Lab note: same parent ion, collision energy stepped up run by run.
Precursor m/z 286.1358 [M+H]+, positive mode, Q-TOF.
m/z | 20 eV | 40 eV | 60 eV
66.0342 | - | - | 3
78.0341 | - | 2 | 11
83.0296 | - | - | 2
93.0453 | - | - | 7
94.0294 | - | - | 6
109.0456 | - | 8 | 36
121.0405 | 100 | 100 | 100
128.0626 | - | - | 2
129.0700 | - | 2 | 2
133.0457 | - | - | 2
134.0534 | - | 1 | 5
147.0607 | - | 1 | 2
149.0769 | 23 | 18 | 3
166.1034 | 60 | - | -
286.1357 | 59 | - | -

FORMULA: C16H16FN3O
SMILES: c1cc(F)ccc1C1CCCN1C(=O)Nc1cccnc1
